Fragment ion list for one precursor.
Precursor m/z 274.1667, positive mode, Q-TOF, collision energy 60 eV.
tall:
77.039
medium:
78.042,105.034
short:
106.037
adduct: [M+H]+
formula: C14H19N5O
smiles: CCCCn1nnc(CN(C)C(=O)c2ccccc2)n1
